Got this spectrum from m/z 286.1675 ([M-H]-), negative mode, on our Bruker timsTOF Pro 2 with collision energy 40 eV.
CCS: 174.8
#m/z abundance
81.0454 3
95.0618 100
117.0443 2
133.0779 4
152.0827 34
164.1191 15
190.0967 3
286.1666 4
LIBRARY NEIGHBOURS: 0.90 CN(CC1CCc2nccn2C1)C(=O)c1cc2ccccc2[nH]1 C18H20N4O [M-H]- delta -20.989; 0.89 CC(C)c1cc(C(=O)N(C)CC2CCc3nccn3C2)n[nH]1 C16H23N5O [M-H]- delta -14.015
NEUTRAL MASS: 287.1746
FORMULA: C15H21N5O
GROUPS: amide, imidazole, pyrazole
SMILES: CCc1cc(C(=O)N(C)CC2CCc3nccn3C2)[nH]n1
